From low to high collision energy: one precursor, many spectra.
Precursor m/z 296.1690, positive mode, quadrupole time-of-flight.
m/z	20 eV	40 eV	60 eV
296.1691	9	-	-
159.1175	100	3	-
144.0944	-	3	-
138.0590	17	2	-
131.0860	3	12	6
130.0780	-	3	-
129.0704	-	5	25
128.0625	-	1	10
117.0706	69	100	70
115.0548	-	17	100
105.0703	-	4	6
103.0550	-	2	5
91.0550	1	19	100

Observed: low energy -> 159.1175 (C12H15+) base peak; high energy -> 115.0548 (C9H7+) base peak.
- Which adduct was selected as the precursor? [M+H]+
- Formula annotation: C16H25NO2S
- Translate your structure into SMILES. C1(c2ccccc2)CC(NCCS(=O)(=O)CC)C1(C)C
